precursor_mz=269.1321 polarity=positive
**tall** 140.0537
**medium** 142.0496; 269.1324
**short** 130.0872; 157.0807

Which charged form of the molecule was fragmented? [M+H]+
What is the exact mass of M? 268.1245
What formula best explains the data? C13H20N2O2S
Product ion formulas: 140.0537 C7H10NS+
In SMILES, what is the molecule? CCc1nc(C(C)NC(=O)C2(O)CCCC2)cs1
Instrument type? Bruker timsTOF Pro 2
Energy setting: 20 eV
CCS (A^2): 162.0
